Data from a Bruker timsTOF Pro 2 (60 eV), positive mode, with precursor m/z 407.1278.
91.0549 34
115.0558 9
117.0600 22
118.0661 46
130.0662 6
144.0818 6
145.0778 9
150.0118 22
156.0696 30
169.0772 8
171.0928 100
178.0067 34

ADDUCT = [M+H]+
CANDIDATE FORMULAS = C22H19ClN4O2 (+2.1 ppm), C16H26ClF3O4S (+3.2 ppm), C12H14F4N10O2 (-7.9 ppm), C13H20F2N8OS2 (+8.8 ppm); 188 CHNOPSFCl formulas within 10 ppm
FORMULA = C22H19ClN4O2
FRAGMENTS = 178.0067 C9H5ClNO+; 150.0118 C8H5ClN+; 130.0662 C9H8N+
RDBE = 15
SMILES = Cc1onc(-c2ccccc2Cl)c1C(=O)NC(C)c1nccn1-c1ccccc1
